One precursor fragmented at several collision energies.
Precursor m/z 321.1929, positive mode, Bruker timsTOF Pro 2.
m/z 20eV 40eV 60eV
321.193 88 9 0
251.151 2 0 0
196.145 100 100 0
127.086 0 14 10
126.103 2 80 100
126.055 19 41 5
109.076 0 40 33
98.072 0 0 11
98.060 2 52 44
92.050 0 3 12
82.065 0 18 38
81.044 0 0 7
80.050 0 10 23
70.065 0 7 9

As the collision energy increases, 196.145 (C10H18N3O+) gives way to 126.103 (C6H12N3+) as the dominant ion.
Precursor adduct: [M+H]+
Assigned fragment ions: 196.145 C10H18N3O+; 127.086 C6H11N2O+; 126.103 C6H12N3+; 126.055 C6H8NO2+; 109.076 C6H9N2+; 98.060 C5H8NO+; 92.050 C6H6N+; 82.065 C5H8N+
Formula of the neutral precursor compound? C16H24N4O3
Can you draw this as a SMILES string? CC(C)c1nc(C2CCN(C(=O)C3CCNC(=O)C3)CC2)no1
